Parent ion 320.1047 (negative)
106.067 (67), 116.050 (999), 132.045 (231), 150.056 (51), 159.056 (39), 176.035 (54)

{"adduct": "[M-H]-", "neutral_mass": "321.1113", "formula": "C18H15N3O3", "rdbe": "13", "smiles": "Cc1ccc(C(=O)O)cc1NC(=O)c1ccccc1-n1cccn1", "instrument": "Bruker timsTOF Pro 2", "collision_energy": "40 eV", "ccs": "175.4"}
